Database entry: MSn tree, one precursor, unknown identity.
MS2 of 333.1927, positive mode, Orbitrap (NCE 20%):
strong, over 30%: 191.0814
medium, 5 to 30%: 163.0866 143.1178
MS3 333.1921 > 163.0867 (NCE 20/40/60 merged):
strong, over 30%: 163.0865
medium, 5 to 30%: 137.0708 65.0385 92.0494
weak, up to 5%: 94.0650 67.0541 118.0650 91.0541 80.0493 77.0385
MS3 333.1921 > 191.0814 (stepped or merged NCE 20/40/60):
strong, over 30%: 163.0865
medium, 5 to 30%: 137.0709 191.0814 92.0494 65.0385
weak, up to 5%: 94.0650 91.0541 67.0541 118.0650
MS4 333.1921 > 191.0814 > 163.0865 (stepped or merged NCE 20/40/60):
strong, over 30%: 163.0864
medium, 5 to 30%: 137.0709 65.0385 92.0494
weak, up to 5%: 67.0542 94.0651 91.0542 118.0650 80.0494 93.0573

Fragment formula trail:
C17H25N4O3+ -(C8H14N2O2)-> C9H11N2O+
C17H25N4O3+ -(C7H14N2O)-> C10H11N2O2+ -(CO)-> C9H11N2O+
- How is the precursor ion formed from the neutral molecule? [M+H]+
- Proposed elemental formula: C17H24N4O3
- Molecular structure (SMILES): C1CCc2nn(C(C)C(=O)NCCCN3CCCC3=O)c(=O)cc21
